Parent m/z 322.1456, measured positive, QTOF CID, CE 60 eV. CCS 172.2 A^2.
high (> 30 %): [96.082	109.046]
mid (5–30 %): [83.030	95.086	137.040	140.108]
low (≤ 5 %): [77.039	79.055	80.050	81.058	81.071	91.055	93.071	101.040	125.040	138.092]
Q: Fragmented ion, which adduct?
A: [M+H]+
Q: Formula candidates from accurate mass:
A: C17H20FNO4 (+2.1 ppm), C20H19NO3 (+5.7 ppm), C12H20F5NO3 (+6.2 ppm), C10H17F2N7O3 (+6.9 ppm); 36 CHNOPSFCl formulas within 10 ppm
Q: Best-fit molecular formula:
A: C17H20FNO4
Q: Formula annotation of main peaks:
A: 109.046 C7H6F+; 96.082 C6H10N+; 83.030 C5H4F+
Q: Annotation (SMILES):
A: C(CC1CCCN(C(=O)C2Cc3cc(F)ccc3O2)C1)C(=O)O
